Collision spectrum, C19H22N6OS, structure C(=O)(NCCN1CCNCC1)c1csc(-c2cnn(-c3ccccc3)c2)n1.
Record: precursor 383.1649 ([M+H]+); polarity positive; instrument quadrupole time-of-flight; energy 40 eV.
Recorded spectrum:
297.081 100 C15H13N4OS+
272.050 2
254.041 43
253.055 45 C13H9N4S+
226.044 2 C12H8N3S+
182.072 3
113.108 2 C6H13N2+
CCS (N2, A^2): 203.6
